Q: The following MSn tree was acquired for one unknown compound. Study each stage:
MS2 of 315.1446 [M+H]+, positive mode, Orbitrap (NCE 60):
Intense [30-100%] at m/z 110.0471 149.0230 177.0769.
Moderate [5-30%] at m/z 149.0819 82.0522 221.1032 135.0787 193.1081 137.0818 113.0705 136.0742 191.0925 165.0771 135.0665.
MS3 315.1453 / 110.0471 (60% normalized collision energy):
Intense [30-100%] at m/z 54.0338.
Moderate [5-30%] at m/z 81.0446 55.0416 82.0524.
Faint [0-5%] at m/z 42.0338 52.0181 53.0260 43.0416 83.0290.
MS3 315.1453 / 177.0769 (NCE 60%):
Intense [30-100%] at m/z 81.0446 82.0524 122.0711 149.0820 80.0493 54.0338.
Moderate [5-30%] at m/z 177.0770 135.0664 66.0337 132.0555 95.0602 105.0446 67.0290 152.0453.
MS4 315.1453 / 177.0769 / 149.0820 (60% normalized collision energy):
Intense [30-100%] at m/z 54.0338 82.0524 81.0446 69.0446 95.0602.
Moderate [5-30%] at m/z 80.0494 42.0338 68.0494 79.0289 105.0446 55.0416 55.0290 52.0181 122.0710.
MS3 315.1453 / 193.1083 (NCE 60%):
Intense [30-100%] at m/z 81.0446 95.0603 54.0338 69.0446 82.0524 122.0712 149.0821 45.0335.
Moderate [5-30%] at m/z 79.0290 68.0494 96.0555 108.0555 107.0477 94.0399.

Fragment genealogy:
C16H19N4O3+, minus C8H10O2 gives C8H9N4O+, minus CO gives C7H9N4+
C16H19N4O3+, minus C7H6O2 gives C9H13N4O+
What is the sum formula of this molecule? C16H18N4O3. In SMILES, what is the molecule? O=C(COc1ccccc1)Nc1cnc(N2CCOCC2)nc1. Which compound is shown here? N-[2-(MORPHOLIN-4-YL)PYRIMIDIN-5-YL]-2-PHENOXYACETAMIDE.
